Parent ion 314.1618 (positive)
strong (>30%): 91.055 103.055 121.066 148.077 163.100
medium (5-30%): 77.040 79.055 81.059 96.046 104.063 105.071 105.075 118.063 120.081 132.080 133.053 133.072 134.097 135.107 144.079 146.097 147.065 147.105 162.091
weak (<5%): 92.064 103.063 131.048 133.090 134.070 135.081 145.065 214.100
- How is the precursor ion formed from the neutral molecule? [M+H-CH3OH]+
- Neutral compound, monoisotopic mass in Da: 345.1801
- Proposed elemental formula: C17H23N5O3
- Which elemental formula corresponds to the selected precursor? C16H20N5O2+
- What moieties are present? methoxy; tertiary amine; urea; benzene ring; pyrimidine
- Can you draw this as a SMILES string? O(C)c1ccc(C(CN(C)C)NC(=O)Nc2cncnc2OC)cc1
- Instrument: Bruker timsTOF Pro 2
- Which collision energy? 60 eV
